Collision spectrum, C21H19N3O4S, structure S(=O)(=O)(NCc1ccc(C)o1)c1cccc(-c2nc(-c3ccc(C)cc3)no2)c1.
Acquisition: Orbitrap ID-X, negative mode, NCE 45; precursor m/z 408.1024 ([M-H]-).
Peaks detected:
**intense (30-100%)** 64.970 [HO2S-]	235.087 [C15H11N2O-]
**moderate (5-30%)** 41.998	63.962 [O2S-]	131.060	249.090	299.049 [C15H11N2O3S-]
